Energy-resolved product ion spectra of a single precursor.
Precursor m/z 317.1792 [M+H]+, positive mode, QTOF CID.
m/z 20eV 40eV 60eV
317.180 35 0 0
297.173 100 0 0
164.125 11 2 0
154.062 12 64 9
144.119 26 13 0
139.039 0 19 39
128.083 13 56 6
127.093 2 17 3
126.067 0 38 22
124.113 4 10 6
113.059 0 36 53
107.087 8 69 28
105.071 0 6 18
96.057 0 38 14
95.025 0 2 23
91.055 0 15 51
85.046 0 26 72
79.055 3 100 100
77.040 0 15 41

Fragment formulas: 297.173 C14H22FN4O2+; 164.125 C8H16F2N+; 154.062 C6H8N3O2+; 144.119 C8H15FN+; 128.083 C5H10N3O+; 127.093 C8H12F+; 85.046 C5H6F+
Anyone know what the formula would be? C14H22F2N4O2
Q: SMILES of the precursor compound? COc1nn(C)cc1NC(=O)NCCC1CCC(F)(F)CC1
